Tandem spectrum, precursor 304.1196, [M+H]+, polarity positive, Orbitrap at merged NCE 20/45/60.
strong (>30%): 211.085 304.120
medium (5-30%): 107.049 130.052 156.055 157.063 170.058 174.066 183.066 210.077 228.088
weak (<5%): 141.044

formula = C17H13N5O
groups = benzene ring, pyridine, pyrimidine
smiles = O(Cc1nc2nccc(-c3cccnc3)n2n1)c1ccccc1
